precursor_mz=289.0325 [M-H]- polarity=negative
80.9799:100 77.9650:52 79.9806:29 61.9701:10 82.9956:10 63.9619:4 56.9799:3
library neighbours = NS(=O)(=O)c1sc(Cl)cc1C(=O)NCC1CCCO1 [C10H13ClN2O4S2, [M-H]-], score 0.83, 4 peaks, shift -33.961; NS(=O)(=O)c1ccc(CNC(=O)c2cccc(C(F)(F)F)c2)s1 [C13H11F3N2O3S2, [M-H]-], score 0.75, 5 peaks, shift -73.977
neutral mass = 290.0395
candidate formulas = C10H14N2O4S2 (+1.0 ppm), C15H8F2O4 (+2.5 ppm), C11H7FN6OS (+4.0 ppm); 30 CHNOPSFCl formulas within 5 ppm
formula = C10H14N2O4S2
fragments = 82.9956 C4H3S-; 80.9799 C4HS-; 79.9806 H2NO2S-; 77.9650 NO2S-; 61.9701 NOS-
smiles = CC1(NC(=O)c2csc(S(N)(=O)=O)c2)CCOC1
instrument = Orbitrap ID-X
collision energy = 60% (normalized)
